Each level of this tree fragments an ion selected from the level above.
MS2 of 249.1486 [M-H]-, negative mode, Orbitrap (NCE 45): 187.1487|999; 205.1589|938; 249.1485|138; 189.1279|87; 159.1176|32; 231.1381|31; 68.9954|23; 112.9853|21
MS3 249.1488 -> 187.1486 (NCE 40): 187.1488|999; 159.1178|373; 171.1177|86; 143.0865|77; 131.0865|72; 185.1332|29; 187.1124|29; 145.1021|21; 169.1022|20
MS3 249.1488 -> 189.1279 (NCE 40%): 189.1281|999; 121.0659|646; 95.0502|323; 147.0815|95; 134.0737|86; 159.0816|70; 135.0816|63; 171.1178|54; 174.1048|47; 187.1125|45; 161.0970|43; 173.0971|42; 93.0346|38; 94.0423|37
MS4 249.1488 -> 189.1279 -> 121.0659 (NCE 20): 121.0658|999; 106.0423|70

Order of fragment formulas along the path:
C15H21O3- -(CH2O3)-> C14H19-
C15H21O3- -(C2H4O2)-> C13H17O- -(C5H8)-> C8H9O-
MolecularFormula: C15H22O3. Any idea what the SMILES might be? CC1CCC2C(C(=O)O)=CC3(O)CC(C)(C)CC123.
